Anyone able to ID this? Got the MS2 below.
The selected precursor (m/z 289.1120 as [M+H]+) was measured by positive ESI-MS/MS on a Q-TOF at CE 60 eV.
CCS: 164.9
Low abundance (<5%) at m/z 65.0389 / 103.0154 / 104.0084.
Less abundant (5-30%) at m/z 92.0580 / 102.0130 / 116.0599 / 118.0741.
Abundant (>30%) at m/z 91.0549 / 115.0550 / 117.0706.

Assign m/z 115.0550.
C9H7+
Diagnostic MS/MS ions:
91.0549 = benzyl/tropylium
Molecular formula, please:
C14H16N4OS
Write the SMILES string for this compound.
CN(CC(=O)Nc1nncs1)C1CCc2ccccc21
